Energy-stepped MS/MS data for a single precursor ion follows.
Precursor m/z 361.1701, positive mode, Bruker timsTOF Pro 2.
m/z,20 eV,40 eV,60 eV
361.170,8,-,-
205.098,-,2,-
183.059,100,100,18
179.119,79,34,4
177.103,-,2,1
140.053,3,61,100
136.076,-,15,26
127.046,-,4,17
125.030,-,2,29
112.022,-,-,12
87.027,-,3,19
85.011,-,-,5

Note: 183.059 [C8H11N2OS+] is the top peak at low CE, replaced by 140.053 [C7H10NS+] once the energy is high.
Precursor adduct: [M+H]+
Deduce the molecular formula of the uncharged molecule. C18H24N4O2S
Canonical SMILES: c1(O)ccccc1N1CCN(C(=O)NCCc2ncc(CC)s2)CC1
